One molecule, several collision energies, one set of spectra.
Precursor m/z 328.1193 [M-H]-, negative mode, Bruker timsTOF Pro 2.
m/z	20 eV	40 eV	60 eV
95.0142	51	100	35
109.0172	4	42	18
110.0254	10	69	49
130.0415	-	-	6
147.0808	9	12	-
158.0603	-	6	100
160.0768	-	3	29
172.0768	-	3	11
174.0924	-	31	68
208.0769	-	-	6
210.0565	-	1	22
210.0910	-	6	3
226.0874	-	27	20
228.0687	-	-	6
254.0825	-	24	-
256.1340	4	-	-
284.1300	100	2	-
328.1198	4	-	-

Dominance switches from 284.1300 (C17H18NO3-) to 158.0603 (C10H8NO-) across the collision energy range.
fragments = 284.1300 C17H18NO3-, 254.0825 C15H12NO3-, 226.0874 C14H12NO2-, 210.0565 C13H8NO2-, 174.0924 C11H12NO-, 172.0768 C11H10NO-, 160.0768 C10H10NO-, 158.0603 C10H8NO-
formula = C18H19NO5
smiles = COc1ccc2c(c1)CC(C)N(C(=O)c1ccc(C(=O)O)o1)C2C
name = 5-(6-methoxy-1,3-dimethyl-1,2,3,4-tetrahydroisoquinoline-2-carbonyl)furan-2-carboxylic acid
